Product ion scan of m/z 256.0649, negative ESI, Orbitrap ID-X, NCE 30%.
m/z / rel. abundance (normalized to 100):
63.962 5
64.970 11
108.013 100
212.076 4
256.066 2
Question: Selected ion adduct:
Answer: [M-H]-
Question: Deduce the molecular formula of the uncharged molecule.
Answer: C11H15NO4S
Question: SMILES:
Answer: Cc1cc(C(=O)O)cc(S(=O)(=O)N(C)C)c1C
Question: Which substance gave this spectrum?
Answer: 3-(dimethylsulfamoyl)-4,5-dimethylbenzoic acid
